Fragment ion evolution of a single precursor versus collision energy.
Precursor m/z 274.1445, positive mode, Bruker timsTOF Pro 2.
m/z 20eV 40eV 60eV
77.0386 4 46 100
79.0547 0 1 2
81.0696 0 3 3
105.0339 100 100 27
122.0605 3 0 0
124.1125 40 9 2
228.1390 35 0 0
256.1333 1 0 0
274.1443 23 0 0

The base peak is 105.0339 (C7H5O+) when the collision energy is low and 77.0386 (C6H5+) when it is high.
{"adduct": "[M+H]+", "fragments": "228.1390 C15H18NO+; 124.1125 C8H14N+; 105.0339 C7H5O+; 77.0386 C6H5+", "formula": "C16H19NO3", "smiles": "O=C(O)C1CC2CCCCC2N1C(=O)c1ccccc1"}
